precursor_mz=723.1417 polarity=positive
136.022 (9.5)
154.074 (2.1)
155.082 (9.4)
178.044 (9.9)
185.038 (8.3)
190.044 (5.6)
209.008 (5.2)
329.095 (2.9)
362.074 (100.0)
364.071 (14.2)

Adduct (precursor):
[2M+H]+
Write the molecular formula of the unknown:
C15H15N5O2S2
Structure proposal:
Cn1c(CSc2nnc(Nc3ccccc3)s2)cc(=O)n(C)c1=O
Which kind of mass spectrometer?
Bruker timsTOF Pro 2
Energy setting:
20/40/60 eV combined
CCS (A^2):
248.3
